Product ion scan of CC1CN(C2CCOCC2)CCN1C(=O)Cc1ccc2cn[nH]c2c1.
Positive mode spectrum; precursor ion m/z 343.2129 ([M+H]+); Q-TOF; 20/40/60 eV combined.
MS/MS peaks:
intense, >30% | 131.0610 185.1655 343.2134
moderate, 5-30% | 98.0846 101.1079 113.1082 259.1564
faint, <5% | 77.0387 84.0805 202.0976 242.1294 271.1566
